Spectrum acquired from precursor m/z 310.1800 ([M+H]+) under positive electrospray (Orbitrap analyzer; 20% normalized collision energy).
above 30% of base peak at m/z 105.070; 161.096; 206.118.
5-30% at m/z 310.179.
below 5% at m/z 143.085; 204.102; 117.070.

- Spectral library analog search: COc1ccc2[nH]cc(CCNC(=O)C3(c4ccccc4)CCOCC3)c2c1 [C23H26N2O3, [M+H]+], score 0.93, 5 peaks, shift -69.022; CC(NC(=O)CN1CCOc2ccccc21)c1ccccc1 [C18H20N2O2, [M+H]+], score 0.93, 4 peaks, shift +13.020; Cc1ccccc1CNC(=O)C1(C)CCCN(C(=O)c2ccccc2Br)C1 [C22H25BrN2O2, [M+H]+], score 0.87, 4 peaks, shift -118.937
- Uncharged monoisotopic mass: 309.1729
- Composition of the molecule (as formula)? C20H23NO2
- Ion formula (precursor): C20H24NO2+
- Fragment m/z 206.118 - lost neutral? C8H8
- Inferred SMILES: CC(NC(=O)C1(c2ccccc2)CCOCC1)c1ccccc1
- Library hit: 4-phenyl-N-(1-phenylethyl)tetrahydro-2H-pyran-4-carboxamide
